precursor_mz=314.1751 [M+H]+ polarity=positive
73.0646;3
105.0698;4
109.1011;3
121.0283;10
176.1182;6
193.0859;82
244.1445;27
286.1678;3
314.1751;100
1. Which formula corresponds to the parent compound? C19H23NO3
2. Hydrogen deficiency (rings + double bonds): 9
3. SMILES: CCOCCOc1ccc(C(=O)NCCc2ccccc2)cc1
4. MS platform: Orbitrap ID-X
5. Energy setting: NCE 20
